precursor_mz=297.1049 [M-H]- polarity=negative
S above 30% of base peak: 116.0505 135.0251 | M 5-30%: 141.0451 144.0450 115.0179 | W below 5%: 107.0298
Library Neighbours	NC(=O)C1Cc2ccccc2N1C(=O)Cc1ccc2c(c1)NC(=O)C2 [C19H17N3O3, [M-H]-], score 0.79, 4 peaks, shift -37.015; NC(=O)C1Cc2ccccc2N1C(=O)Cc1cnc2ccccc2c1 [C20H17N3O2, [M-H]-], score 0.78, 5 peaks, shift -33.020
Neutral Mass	298.1118
Candidate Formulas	C10H15FN8S (-0.9 ppm), C17H15FN2O2 (+1.4 ppm), C13H21ClF2O3 (-8.6 ppm); 37 CHNOPSFCl formulas within 10 ppm
Formula	C17H15FN2O2
Fragments	141.0451 C9H5N2-; 135.0251 C8H4FO-; 116.0505 C8H6N-
Smiles	NC(=O)C1Cc2ccccc2N1C(=O)Cc1ccc(F)cc1
Name	(2S)-1-[2-(4-fluorophenyl)acetyl]-2,3-dihydro-1H-indole-2-carboxamide
Instrument	Bruker timsTOF Pro 2
Collision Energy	60 eV
Ccs	168.8
